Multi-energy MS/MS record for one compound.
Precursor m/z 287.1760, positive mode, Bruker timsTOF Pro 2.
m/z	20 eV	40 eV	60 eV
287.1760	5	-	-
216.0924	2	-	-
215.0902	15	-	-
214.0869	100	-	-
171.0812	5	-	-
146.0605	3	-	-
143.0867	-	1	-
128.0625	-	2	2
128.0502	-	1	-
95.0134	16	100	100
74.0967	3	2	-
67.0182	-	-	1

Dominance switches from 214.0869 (C13H12NO2+) to 95.0134 (C5H3O2+) across the collision energy range.
{"adduct": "[M+H]+", "fragments": "214.0869 C13H12NO2+, 95.0134 C5H3O2+", "formula": "C17H22N2O2", "smiles": "CCN(CC)C(CNC(=O)c1ccco1)c1ccccc1", "name": "N-[2-(diethylamino)-2-phenylethyl]furan-2-carboxamide"}
